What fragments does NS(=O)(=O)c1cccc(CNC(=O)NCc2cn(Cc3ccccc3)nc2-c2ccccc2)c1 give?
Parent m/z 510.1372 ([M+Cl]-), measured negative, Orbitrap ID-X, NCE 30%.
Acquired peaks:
above 30% of base peak: [474.161, 211.018]
5-30%: [185.039]
